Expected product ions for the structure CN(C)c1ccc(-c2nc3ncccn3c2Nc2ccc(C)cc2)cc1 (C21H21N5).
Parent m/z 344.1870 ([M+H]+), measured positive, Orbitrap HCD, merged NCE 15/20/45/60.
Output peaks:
strong (>30%): 122.0960 [C8H12N+] 227.1293 344.1868 [C21H22N5+]
medium (5-30%): 97.0392 106.0396 107.0725 [C7H9N+] 120.0804 [C8H10N+]
